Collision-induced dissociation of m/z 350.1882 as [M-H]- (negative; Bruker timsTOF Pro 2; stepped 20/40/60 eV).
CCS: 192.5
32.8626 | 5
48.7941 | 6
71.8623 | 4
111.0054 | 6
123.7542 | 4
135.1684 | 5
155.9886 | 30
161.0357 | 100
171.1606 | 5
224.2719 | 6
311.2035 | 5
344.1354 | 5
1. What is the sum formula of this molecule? C21H25N3O2
2. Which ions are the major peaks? 161.0357 C8H5N2O2-
3. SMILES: CC(C)(C)c1ccc2c(c1)CCCN2C(=O)CNC(=O)c1cccnc1
